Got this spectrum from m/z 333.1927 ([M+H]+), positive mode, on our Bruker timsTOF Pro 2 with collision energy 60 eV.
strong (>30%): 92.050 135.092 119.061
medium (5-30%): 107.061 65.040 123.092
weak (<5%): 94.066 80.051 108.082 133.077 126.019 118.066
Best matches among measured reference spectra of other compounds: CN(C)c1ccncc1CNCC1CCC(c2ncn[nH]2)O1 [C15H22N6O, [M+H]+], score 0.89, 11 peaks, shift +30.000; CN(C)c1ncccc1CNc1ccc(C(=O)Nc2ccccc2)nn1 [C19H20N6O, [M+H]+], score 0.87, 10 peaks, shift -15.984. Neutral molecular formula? C17H24N4O3. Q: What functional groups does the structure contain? amide; pyridine. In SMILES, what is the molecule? CN(C)c1cccnc1CNC(=O)c1cc(COC(C)(C)C)on1. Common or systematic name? 5-[(tert-butoxy)methyl]-N-{[3-(dimethylamino)pyridin-2-yl]methyl}-1,2-oxazole-3-carboxamide.
